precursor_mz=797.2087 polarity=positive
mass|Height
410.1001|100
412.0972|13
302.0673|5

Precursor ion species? [2M+Na]+. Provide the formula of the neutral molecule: C18H18ClN5O3. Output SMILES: c1(CCC(=O)N2CCN(c3ncccc3Cl)CC2)nc(-c2ccoc2)no1. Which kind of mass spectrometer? Bruker timsTOF Pro 2. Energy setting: 40 eV. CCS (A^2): 270.6.
